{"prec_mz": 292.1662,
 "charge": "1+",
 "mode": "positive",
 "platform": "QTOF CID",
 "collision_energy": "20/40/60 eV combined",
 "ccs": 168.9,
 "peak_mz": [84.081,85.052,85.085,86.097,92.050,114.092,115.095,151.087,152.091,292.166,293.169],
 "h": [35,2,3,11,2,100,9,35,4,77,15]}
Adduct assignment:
[M+H]+
Calculate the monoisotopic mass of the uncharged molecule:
291.1583
Deduce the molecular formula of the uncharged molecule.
C15H21N3O3
How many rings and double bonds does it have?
7
Candidate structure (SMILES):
CCN1CCOC(C(=O)N2CCOc3nc(C)ccc32)C1
Molecule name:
4-ethyl-2-{6-methyl-1H,2H,3H-pyrido[2,3-b][1,4]oxazine-1-carbonyl}morpholine
